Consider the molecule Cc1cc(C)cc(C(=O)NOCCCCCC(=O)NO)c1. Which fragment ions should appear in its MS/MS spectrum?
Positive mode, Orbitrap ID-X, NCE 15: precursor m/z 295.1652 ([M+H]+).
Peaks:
{69.0698, 3},
{115.0753, 9},
{130.0862, 7},
{133.0647, 100},
{262.1438, 8},
{295.1655, 8}
